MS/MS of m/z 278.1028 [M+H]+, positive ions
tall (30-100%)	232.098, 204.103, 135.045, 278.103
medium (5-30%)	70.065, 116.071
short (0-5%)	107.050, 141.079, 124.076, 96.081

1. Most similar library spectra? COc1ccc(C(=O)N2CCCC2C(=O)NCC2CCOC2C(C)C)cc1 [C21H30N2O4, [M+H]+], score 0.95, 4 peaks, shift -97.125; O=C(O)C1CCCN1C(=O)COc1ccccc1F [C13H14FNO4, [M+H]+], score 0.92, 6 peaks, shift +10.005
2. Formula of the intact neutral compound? C14H15NO5
3. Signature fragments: 70.065 = pyrrolinium (proline/pyrrolidine immonium)
4. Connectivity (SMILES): O=C(O)C1CCCN1C(=O)C1COc2ccccc2O1
5. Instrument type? Bruker timsTOF Pro 2
6. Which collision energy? 20 eV
7. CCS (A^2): 158.1
